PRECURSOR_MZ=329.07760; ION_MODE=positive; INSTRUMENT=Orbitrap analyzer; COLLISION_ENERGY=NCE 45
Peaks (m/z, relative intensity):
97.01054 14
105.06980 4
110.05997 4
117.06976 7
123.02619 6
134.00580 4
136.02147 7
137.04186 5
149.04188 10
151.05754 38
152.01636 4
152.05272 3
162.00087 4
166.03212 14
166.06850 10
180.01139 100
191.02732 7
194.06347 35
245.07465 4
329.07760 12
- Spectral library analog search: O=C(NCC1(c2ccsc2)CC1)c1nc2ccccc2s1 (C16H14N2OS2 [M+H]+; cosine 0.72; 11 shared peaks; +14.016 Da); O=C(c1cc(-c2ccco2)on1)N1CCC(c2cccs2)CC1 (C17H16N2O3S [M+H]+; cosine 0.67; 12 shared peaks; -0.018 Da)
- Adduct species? [M+H]+
- Formula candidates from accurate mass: C17H16N2OS2 (-0.2 ppm), C16H12N2O6 (+2.4 ppm), C10H13F4N4O2P (-2.7 ppm), C13H16ClF3O4 (+4.3 ppm); 44 CHNOPSFCl formulas within 5 ppm
- Which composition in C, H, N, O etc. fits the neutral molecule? C17H16N2OS2
- Calc. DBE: 11
- Connectivity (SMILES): O=C(c1nc2ccccc2s1)N1CCC(c2ccsc2)CC1
